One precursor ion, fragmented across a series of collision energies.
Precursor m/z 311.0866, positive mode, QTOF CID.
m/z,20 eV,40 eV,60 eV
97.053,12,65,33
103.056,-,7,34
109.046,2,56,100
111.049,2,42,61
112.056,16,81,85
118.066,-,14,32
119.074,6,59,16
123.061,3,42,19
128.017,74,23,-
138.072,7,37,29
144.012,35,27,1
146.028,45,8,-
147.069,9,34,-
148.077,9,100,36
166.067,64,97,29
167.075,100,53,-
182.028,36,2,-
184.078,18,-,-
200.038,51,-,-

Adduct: [M+H]+
Fragments: 200.038 C8H10NO3S+, 166.067 C9H9FNO+, 138.072 C8H9FN+, 112.056 C6H7FN+, 109.046 C7H6F+, 97.053 C5H7NO+
Formula: C14H15FN2O3S
Name: N-(2-fluorophenyl)-2-[(5-methyl-1,2-oxazol-3-yl)methanesulfinyl]propanamide
Smiles: Cc1cc(CS(=O)C(C)C(=O)Nc2ccccc2F)no1
